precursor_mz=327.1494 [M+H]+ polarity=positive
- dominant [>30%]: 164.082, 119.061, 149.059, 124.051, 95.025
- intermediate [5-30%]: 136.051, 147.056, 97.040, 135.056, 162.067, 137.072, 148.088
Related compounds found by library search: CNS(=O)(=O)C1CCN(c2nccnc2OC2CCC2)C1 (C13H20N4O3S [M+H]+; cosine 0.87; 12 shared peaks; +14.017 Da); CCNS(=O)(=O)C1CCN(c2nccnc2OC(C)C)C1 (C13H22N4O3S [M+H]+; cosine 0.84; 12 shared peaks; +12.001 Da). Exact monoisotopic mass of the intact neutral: 326.1413. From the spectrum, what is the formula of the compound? C14H22N4O3S. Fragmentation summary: 164.082 C8H10N3O+; 124.051 C5H6N3O+; 119.061 C7H7N2+. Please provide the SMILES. CCNS(=O)(=O)C1CCN(c2nccnc2OC2CCC2)C1. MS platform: Bruker timsTOF Pro 2. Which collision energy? 60 eV. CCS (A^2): 175.5.
